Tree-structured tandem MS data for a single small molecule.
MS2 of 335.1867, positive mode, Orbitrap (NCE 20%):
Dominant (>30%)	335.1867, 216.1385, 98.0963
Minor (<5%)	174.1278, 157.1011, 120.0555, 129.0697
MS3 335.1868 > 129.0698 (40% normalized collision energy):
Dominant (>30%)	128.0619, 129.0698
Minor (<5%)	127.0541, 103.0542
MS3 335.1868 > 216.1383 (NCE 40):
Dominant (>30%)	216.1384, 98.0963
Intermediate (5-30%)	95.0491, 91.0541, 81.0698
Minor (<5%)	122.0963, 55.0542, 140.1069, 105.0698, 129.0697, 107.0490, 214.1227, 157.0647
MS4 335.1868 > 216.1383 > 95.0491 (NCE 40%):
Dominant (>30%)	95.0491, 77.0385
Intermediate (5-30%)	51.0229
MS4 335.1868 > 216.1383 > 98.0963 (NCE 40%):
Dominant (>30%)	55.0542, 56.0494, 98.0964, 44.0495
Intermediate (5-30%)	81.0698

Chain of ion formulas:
C20H23N4O+ -(C10H14N4O)-> C10H9+
C20H23N4O+ -(C6H5N3)-> C14H18NO+ -(C8H11N)-> C6H7O+
C20H23N4O+ -(C6H5N3)-> C14H18NO+ -(C8H6O)-> C6H12N+
{"adduct": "[M+H]+", "formula": "C20H22N4O", "smiles": "O=C(Cn1nnc2ccccc21)N1CCCCCC1c1ccccc1"}
